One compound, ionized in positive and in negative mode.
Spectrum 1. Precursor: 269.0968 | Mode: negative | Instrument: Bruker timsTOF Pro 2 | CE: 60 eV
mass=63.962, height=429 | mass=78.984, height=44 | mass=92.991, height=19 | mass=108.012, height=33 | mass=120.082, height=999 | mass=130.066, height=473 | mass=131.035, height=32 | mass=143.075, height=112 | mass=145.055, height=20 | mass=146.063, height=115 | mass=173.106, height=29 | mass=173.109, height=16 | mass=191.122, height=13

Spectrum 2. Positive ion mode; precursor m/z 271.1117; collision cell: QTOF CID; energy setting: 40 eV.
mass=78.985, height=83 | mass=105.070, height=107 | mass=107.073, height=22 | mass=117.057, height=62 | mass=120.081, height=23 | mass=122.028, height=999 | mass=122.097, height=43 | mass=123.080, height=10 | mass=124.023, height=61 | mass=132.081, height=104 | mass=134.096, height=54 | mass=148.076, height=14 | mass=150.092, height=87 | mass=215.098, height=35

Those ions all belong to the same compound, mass 270.1041 from 269.0968 as [M-H]-, 270.1044 from 271.1117 as [M+H]+.
State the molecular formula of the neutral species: C12H18N2O3S
Product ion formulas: from the [M-H]- precursor, 146.063 C9H8NO-, 143.075 C10H9N-, 130.066 C9H8N-, 120.082 C8H10N-, 63.962 O2S-
Write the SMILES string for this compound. Cc1cccc(C)c1NC(=O)CN(C)S(C)(=O)=O
